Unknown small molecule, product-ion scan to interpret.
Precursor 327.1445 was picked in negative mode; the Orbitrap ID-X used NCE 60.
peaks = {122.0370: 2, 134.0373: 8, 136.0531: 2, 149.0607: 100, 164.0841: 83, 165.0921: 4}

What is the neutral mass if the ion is [M-H]-? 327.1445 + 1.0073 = 328.1518 Da.
Within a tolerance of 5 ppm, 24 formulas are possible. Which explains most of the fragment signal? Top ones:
C10H17FN10O2 -0.7 ppm, 100%
C16H24O7 -1.3 ppm, 100%
C11H21N8O2P -2.2 ppm, 100%
C17H25FO3S +2.8 ppm, 100%
C17H28O2S2 -3.9 ppm, 100%
Parsimony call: C16H24O7 (-1.3 ppm, RDBE 5) beats C17H28O2S2, which covers the fragments equally but needs more heteroatom kinds.
Explained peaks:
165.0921 C10H13O2-, loss of an anhydrohexose (C6H10O5)
164.0841 C10H12O2-, loss of C6H11O5
149.0607 C9H9O2-, loss of C7H14O5
134.0373 C8H6O2-, loss of C8H17O5
What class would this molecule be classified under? Carbohydrates and carbohydrate conjugates
Which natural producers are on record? Origanum vulgare, Origanum syriacum
Spectrum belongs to Zataroside B (C16H24O7); structure given as Cc1cc(O)c(C(C)C)cc1OC1OC(CO)C(O)C(O)C1O.
